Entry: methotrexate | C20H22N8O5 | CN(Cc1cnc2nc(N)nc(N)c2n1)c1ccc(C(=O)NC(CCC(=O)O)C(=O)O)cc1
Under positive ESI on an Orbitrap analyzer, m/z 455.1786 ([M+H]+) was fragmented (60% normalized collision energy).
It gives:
'106.065','2'
'133.051','8'
'134.060','59'
'148.062','3'
'160.062','3'
'175.073','100'
'176.080','15'
'177.088','5'
